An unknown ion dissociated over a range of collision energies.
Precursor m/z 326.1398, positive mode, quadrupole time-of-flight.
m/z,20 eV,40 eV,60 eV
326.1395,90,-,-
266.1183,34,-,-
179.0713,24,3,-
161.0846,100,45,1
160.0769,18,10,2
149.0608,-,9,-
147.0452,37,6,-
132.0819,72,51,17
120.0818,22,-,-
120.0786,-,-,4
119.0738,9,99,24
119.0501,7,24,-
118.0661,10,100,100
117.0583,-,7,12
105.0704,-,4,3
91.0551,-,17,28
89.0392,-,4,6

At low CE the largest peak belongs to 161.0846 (C10H11NO+); by high CE, 118.0661 (C8H8N+) is largest.
Q: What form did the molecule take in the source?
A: [M+H]+
Q: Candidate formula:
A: C19H19NO4
Q: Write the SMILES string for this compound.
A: N1(C(=O)COc2ccc(CC(=O)OC)cc2)CCc2ccccc21
